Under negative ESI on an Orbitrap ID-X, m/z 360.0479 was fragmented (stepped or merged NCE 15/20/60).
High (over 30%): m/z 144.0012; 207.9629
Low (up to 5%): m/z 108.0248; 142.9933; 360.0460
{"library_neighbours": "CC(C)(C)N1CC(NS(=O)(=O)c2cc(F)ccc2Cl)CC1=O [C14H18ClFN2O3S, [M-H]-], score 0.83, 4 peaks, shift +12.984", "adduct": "[M-H]-", "formula": "C15H17ClFNO4S", "class": "Benzene and substituted derivatives / Sulfanilides", "smiles": "C1=C(C(=O)OCC)C(S(=O)(=O)Nc2ccc(F)cc2Cl)CCC1"}
